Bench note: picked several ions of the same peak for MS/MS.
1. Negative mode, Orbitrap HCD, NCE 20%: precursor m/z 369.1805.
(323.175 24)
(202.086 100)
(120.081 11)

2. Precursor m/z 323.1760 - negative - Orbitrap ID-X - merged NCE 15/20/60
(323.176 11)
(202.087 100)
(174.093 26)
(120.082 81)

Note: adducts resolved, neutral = 324.1823 from 369.1805 as [M+HCOO]-; 324.1833 from 323.1760 as [M-H]-.
Formula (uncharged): C20H24N2O2
Fragmentation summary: from the [M+HCOO]- precursor, 323.175 C20H23N2O2-, 202.086 C12H12NO2-, 120.081 C8H10N-
Identified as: N,N'-bis(3,5-dimethylphenyl)butanediamide
Deduced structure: Cc1cc(C)cc(NC(=O)CCC(=O)Nc2cc(C)cc(C)c2)c1
